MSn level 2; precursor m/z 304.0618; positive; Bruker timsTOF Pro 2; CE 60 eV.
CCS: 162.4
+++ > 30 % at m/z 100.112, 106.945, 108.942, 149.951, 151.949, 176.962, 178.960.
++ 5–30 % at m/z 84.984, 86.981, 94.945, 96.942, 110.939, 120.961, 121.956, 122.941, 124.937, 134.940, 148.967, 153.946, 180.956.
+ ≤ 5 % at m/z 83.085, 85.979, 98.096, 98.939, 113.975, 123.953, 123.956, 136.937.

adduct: [M+H]+
neutral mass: 303.0541
precursor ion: C12H16Cl2N3O2+
fragments: 176.962 C5H3Cl2N2O+, 148.967 C4H3Cl2N2+, 100.112 C6H14N+
formula: C12H15Cl2N3O2
smiles: c1(Cl)c(Cl)cnn(CC(=O)N2CCCCCC2)c1=O
